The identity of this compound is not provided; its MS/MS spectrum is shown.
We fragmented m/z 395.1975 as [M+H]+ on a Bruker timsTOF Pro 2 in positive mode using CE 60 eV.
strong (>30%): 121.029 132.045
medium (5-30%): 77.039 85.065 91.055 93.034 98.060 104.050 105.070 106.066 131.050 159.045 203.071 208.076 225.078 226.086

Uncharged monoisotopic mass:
394.1893
Major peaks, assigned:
203.071 C12H11O3+, 159.045 C10H7O2+, 132.045 C8H6NO+, 121.029 C7H5O2+, 91.055 C7H7+
Which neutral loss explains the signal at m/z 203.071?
C11H16N2O
Hallmark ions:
91.055 = benzyl/tropylium, 77.039 = phenyl
Formula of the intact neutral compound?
C23H26N2O4
Determine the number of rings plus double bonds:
12
In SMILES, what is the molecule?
O=C(Nc1cccc(CN2CCCC2=O)c1)c1ccc(OCC2CCCO2)cc1
What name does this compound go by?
4-[(oxolan-2-yl)methoxy]-N-{3-[(2-oxopyrrolidin-1-yl)methyl]phenyl}benzamide
